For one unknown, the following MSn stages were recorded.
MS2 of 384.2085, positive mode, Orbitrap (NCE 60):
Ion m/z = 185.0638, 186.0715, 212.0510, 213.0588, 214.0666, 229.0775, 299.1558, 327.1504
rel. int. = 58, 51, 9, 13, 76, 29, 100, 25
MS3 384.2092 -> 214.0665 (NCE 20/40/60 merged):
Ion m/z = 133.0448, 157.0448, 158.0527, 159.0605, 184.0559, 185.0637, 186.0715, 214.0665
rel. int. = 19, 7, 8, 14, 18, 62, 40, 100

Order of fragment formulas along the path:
C22H27FN3O2+ -(C9H18N2O)-> C13H9FNO+
Which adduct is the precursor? [M+H]+. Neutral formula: C22H26FN3O2. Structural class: Phenylpyridines. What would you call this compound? Losmapimod. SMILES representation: O=C(NC1CC1)c1cc(F)c(C)c(-c2ccc(C(=O)NCC(C)(C)C)cn2)c1.
